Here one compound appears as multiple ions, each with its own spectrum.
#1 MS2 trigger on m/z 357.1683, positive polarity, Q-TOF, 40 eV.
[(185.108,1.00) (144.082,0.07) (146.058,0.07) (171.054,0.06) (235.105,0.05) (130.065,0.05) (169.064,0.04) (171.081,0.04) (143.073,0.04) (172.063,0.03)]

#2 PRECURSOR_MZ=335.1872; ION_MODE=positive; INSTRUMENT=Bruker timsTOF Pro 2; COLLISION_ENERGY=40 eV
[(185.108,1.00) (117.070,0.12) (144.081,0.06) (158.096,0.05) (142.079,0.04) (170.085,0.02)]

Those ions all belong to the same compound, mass 334.1791 from 357.1683 as [M+Na]+, 334.1799 from 335.1872 as [M+H]+.
What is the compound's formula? C20H22N4O
Fragment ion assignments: from the [M+Na]+ precursor, 185.108 C12H13N2+, 171.054 C8H8N2NaO+
Structural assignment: CNC(=O)c1ccccc1NCc1ccc(-n2nc(C)cc2C)cc1
